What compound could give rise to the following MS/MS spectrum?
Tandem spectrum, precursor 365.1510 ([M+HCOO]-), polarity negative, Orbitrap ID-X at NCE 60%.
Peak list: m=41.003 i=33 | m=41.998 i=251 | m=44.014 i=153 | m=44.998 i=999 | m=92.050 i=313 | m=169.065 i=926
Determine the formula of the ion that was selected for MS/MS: C21H21N2O4-
For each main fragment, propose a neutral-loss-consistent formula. 92.050 C6H6N-, 44.014 CH2NO-, 41.998 CNO-, 41.003 C2HO-
Formula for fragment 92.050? C6H6N-
Interpret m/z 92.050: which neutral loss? C15H15NO4
Determine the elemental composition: C20H20N2O2
DBE: 12
Moieties: alcohol, urea, benzene ring
What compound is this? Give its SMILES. c1ccc(NC(=O)NCCC(O)c2cccc3ccccc23)cc1
